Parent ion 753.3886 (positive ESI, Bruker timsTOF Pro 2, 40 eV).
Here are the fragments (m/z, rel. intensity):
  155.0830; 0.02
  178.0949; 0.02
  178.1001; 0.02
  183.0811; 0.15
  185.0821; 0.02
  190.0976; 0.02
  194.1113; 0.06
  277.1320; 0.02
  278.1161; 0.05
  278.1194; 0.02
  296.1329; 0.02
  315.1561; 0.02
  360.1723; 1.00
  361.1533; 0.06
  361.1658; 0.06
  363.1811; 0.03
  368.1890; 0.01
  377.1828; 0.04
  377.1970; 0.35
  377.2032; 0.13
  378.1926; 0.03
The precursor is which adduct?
[2M+H]+
Calc. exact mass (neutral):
376.1899
Which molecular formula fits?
C22H24N4O2
Exercise: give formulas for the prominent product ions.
377.1970 C22H25N4O2+, 361.1658 C21H21N4O2+, 360.1723 C22H22N3O2+, 183.0811 C13H11O+
Structure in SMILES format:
Cn1cc(C2NC(=O)CCC2NCc2cccc(Oc3ccccc3)c2)cn1
